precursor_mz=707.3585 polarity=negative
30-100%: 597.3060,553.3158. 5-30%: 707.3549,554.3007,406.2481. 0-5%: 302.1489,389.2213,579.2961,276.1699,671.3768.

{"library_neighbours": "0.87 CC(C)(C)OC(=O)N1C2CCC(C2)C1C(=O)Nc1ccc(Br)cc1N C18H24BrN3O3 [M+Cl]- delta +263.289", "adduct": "[M+Cl]-", "neutral_mass": "672.3887", "formula": "C39H52N4O6", "precursor_ion": "C39H52ClN4O6-", "fragments": "597.3060 C35H41N4O5-", "class": "Hybrid peptides", "smiles": "c1ccc(CC(NC(=O)C(CC(C)C)NC(=O)C(Cc2ccccc2)CC(O)C(Cc2ccccc2)NC(=O)OC(C)(C)C)C(N)=O)cc1", "instrument": "Orbitrap ID-X", "collision_energy": "20% (normalized)"}
